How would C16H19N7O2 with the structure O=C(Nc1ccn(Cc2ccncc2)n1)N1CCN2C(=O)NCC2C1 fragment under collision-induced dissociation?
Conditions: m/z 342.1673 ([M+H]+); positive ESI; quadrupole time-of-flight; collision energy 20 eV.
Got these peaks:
# Mass,intensity,label
80.0502,0.03,C5H6N+
111.0558,0.03,C5H7N2O+
122.0354,0.10,C5H4N3O+
140.0824,0.17,C6H10N3O+
142.0985,0.49,C6H12N3O+
158.0715,0.05,C9H8N3+
168.0772,0.34,C7H10N3O2+
201.0777,1.00,C10H9N4O+
263.1262,0.04,C11H15N6O2+
274.1316,0.02,
342.1682,0.77,C16H20N7O2+
